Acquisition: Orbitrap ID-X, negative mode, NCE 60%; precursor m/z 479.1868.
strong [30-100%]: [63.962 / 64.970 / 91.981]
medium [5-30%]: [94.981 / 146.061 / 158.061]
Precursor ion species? [M-H]-. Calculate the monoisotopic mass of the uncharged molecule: 480.1944. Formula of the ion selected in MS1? C24H27N6O3S-. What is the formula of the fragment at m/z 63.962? O2S-. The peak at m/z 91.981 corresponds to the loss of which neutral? C23H25N5O. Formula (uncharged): C24H28N6O3S. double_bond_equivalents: 14. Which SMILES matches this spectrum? Cc1cc2cc(Oc3ccnc(Nc4cccc(CS(=O)(=O)NCCN(C)C)c4)n3)ccc2[nH]1. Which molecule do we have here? Sulfatinib.
